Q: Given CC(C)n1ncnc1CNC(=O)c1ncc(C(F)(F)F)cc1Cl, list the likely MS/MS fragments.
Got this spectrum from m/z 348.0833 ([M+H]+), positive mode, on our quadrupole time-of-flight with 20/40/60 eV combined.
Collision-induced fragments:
strong (>30%): 82.0409 179.9828 306.0370 348.0841
medium (5-30%): 124.0878 159.9767 197.9934 207.9779 288.0264
weak (<5%): 181.9984 206.9942 225.0044
